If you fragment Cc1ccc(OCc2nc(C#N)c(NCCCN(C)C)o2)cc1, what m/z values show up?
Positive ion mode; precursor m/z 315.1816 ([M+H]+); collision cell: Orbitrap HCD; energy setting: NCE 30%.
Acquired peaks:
129.1022 [100]; 208.1320 [76]; 58.0651 [64] <C3H8N+>; 207.1243 [53] <C10H15N4O+>; 163.0741 [42] <C8H9N3O+>; 315.1817 [35] <C17H23N4O2+>; 86.0963 [29] <C5H12N+>; 162.0662 [15] <C8H8N3O+>
